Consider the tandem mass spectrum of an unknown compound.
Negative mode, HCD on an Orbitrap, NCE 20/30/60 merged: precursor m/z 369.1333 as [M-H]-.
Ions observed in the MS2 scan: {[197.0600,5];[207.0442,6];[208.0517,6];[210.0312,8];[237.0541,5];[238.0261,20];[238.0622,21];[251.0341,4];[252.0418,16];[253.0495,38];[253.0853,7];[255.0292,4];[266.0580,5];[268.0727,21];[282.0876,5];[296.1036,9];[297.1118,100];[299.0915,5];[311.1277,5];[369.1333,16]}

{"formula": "C21H22O6", "groups": "carboxylic acid; methoxy; benzene ring", "smiles": "CCOc1cc2c(C(=O)O)cc3ccc(OC)c(OCC)c3c2cc1OC"}
